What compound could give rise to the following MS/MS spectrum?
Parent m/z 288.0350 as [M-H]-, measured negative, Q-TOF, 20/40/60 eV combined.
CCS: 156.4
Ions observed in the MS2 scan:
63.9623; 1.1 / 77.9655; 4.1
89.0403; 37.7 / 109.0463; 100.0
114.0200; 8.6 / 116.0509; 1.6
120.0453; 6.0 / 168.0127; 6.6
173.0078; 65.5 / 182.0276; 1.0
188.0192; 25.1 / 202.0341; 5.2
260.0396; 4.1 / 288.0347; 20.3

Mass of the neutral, [M-H]- basis: 288.0350 + 1.0073 = 289.0423 Da
Candidate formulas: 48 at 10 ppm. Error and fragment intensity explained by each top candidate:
C9H6F3N5O3 0.0 ppm, 98%
C11H12FNO5S +0.9 ppm, 100%
C10H10F2N3O3P -1.8 ppm, 98%
C9H9F2N5O2S -7.7 ppm, 100%
C11H12FNO5S and C9H9F2N5O2S tie on the fragments. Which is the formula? C11H12FNO5S (+0.9 ppm, RDBE 6).
Observed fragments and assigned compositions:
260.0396 C10H11FNO4S-, loss of carbon monoxide (CO)
202.0341 C8H9FNO2S-, loss of C3H2O3
188.0192 C7H7FNO2S-, loss of C4H4O3
173.0078 C7H6FO2S-, loss of C4H5NO3
168.0127 C7H6NO2S-, loss of C4H5FO3
114.0200 C4H4NO3-, loss of C7H7FO2S
109.0463 C7H6F-, loss of C4H5NO5S
Rough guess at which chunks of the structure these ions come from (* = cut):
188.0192 *N(*)S(=O)(=O)c1c(C)cccc1F
173.0078 *S(=O)(=O)c1c(C)cccc1F
114.0200 *N1CC(O)(C(=O)O)C1
109.0463 *c1c(C)cccc1F
Our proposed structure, Cc1cccc(F)c1S(=O)(=O)N1CC(O)(C(=O)O)C1, matches the formula C11H12FNO5S.
